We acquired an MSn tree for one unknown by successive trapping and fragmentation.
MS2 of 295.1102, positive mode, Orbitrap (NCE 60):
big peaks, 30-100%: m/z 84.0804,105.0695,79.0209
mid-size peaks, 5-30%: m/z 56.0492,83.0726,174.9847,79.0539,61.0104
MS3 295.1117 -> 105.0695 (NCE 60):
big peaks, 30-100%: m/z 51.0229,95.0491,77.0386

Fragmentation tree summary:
C14H19N2O3S+ -(C6H10N2O3S)-> C8H9+
What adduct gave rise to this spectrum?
[M+H-H2O]+
Give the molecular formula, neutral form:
C14H20N2O4S
Any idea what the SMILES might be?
O=C(O)c1cccc(CCNS(=O)(=O)N2CCCCC2)c1
